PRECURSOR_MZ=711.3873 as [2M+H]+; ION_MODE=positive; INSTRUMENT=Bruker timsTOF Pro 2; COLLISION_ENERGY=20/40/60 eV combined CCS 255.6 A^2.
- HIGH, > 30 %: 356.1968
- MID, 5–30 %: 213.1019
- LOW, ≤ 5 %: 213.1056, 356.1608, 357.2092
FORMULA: C20H25N3O3
FRAGMENTS: 356.1968 C20H26N3O3+, 213.1019 C13H13N2O+
SMILES: Cc1cc(C)n(Cc2cccc(C(=O)N3CCOCC34CCOC4)c2)n1
